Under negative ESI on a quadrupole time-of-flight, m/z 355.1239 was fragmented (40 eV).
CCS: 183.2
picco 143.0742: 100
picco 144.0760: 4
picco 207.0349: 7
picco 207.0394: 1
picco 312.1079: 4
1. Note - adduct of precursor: [M-H]-
2. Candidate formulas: C18H20N4O2S (+1.3 ppm), C10H18F6N4O3 (+8.0 ppm), C22H22ClFO (-8.8 ppm); 83 CHNOPSFCl formulas within 10 ppm
3. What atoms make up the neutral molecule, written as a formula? C18H20N4O2S
4. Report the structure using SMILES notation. c1(C)cccc(C)c1-n1nnnc1CS(=O)(=O)Cc1ccc(C)cc1
